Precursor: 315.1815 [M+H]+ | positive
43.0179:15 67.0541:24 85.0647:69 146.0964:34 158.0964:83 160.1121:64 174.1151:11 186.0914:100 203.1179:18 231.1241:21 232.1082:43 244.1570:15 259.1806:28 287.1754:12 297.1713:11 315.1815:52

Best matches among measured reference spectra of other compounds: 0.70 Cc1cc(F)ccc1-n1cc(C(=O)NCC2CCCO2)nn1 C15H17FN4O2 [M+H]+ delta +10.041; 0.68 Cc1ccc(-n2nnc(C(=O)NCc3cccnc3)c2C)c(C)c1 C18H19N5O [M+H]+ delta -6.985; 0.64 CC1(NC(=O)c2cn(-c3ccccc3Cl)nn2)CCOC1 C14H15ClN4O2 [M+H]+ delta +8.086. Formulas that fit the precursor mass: C17H22N4O2 (-0.2 ppm), C13H27FO7 (+0.5 ppm), C8H24FN8O2P (-0.5 ppm), C10H22N10S (-2.3 ppm); 16 CHNOPSFCl formulas within 5 ppm. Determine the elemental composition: C17H22N4O2. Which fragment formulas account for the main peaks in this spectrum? 297.1713 C17H21N4O+; 231.1241 C12H15N4O+; 85.0647 C5H9O+; 67.0541 C5H7+; 43.0179 C2H3O+. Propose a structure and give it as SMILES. Cc1cccc(C)c1-n1nnc(C(=O)NCC2CCCO2)c1C. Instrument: Orbitrap ID-X. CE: NCE 30%.
